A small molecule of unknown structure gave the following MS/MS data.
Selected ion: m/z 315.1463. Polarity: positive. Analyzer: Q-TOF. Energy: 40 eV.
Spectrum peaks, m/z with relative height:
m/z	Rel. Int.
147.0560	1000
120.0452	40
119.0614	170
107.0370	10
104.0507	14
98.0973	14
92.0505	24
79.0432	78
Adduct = [M+H]+
Formula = C16H18N4O3
Groups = amide, pyridine
Smiles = NC(=O)C1(NC(=O)c2cc(-c3ccncc3)on2)CCCCC1
Name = N-(1-carbamoylcyclohexyl)-5-(pyridin-4-yl)-1,2-oxazole-3-carboxamide
